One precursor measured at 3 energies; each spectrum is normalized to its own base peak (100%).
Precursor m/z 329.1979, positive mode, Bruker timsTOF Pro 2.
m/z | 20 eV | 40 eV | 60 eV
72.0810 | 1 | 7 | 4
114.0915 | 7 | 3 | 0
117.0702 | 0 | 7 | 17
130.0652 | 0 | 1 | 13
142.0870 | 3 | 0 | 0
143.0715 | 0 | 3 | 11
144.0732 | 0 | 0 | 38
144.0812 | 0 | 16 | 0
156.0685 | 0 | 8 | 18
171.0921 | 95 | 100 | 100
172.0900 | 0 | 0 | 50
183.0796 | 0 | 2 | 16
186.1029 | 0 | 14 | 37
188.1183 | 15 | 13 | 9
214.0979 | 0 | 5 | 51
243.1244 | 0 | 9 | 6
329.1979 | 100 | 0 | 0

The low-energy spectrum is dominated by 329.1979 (C18H25N4O2+), the high-energy spectrum by 171.0921 (C11H11N2+).
{"adduct": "[M+H]+", "fragments": "214.0979 C12H12N3O+, 188.1183 C11H14N3+, 186.1029 C11H12N3+, 183.0796 C13H11O+, 171.0921 C11H11N2+, 156.0685 C10H8N2+, 130.0652 C9H8N+", "formula": "C18H24N4O2", "smiles": "CC(=O)NC(C(=O)NC(C)c1ccc(-n2ccnc2)cc1)C(C)C", "name": "2-acetamido-N-[(1S)-1-[4-(1H-imidazol-1-yl)phenyl]ethyl]-3-methylbutanamide"}
